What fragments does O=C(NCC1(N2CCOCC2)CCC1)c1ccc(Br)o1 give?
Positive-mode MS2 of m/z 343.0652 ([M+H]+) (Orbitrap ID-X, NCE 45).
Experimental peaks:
67.054 8 C5H7+
88.076 15 C4H10NO+
126.091 3 C7H12NO+
154.123 4 C9H16NO+
172.923 100 C5H2BrO2+
189.950 21 C5H5BrNO2+
255.997 9 C10H11BrNO2+
343.065 2 C14H20BrN2O3+
